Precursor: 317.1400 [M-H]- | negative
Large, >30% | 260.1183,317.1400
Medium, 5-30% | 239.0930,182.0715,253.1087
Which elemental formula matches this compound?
C19H18N4O
Parent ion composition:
C19H17N4O-
Substructures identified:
amide; benzene ring; imidazole
Structure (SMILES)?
CNC(=O)C1=C(C)Nc2nc3ccccc3n2C1c1ccccc1
Which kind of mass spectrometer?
Orbitrap ID-X
Energy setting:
NCE 20
